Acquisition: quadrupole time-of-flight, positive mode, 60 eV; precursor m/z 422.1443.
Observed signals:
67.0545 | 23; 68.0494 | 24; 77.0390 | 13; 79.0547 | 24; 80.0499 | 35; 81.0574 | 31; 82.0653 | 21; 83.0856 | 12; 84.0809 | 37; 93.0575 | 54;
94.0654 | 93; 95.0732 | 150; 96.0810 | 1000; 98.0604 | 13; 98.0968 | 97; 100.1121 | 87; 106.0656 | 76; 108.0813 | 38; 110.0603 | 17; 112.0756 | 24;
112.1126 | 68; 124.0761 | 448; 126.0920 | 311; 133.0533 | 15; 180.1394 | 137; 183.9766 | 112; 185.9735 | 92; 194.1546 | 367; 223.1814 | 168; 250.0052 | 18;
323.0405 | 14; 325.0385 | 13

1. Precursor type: [M+H]+
2. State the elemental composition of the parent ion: C20H29BrN3O2+
3. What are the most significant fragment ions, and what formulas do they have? 194.1546 C12H20NO+; 124.0761 C7H10NO+; 96.0810 C6H10N+
4. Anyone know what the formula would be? C20H28BrN3O2
5. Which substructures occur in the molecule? amide, tertiary amine, benzene ring, piperidine, aryl bromide
6. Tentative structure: C1CCCN(C(=O)C2CCN(CC(=O)Nc3cccc(Br)c3)CC2)CC1
